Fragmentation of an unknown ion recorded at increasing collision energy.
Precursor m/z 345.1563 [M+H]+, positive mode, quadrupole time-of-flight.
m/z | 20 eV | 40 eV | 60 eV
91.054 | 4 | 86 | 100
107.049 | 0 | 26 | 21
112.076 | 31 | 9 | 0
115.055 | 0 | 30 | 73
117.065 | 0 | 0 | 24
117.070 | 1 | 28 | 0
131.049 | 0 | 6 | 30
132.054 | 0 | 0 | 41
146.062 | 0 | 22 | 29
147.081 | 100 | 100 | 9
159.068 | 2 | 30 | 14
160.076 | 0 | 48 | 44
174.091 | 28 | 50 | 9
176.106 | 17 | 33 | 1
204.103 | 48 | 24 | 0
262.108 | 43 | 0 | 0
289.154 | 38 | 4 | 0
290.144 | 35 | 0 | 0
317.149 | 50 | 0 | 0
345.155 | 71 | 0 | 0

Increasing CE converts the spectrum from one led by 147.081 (C10H11O+) to one led by 91.054 (C7H7+).
Question: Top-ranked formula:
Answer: C17H20N4O4
Question: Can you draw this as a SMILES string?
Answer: COc1ccc(C2(NC(=O)c3cn(C4COCC4O)nn3)CC2)cc1
Question: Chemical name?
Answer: 1-[(3R,4S)-4-hydroxyoxolan-3-yl]-N-[1-(4-methoxyphenyl)cyclopropyl]-1H-1,2,3-triazole-4-carboxamide
